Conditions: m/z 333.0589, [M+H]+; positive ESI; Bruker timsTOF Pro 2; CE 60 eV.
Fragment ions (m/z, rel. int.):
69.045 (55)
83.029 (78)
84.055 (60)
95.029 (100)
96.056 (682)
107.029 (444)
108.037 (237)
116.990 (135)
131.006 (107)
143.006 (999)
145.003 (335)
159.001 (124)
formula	C12H14ClFN4O2S
smiles	c1(F)cc(Cl)c(S(=O)(=O)N(C)Cc2ncnn2C)cc1C
